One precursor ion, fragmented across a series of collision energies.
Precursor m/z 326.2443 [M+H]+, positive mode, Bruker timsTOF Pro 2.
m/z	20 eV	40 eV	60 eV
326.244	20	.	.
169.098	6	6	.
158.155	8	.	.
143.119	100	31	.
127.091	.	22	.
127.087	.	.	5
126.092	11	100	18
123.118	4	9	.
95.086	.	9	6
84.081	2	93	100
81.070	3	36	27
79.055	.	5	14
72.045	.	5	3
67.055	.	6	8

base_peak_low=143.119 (C7H15N2O+); base_peak_high=84.081 (C5H10N+)
Question: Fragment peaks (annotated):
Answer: 143.119 C7H15N2O+; 126.092 C7H12NO+; 84.081 C5H10N+; 81.070 C6H9+; 79.055 C6H7+
Question: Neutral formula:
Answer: C17H31N3O3
Question: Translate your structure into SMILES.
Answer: CC(=O)N1CCC(NC(=O)NCC2(C(C)CCO)CCC2)CC1
Question: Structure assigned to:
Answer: 1-(1-acetylpiperidin-4-yl)-3-{[1-(4-hydroxybutan-2-yl)cyclobutyl]methyl}urea
